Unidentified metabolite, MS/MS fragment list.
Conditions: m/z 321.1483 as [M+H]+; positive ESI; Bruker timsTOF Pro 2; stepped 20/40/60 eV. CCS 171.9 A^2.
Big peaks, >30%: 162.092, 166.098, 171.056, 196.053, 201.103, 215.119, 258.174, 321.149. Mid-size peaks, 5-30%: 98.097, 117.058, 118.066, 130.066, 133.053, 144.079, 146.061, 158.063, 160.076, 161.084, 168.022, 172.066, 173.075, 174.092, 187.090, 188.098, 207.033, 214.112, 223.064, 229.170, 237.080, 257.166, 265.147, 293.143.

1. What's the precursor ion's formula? C16H22ClN4O+
2. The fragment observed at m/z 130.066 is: C9H8N+
3. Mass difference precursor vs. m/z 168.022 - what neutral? C8H15N3
4. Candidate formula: C16H21ClN4O
5. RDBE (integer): 8
6. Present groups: amide, benzene ring, aryl chloride
7. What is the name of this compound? N-(2-chlorophenyl)-N-ethyl-1-(3-methylbutyl)-1H-1,2,3-triazole-4-carboxamide
8. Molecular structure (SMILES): CCN(C(=O)c1cn(CCC(C)C)nn1)c1ccccc1Cl
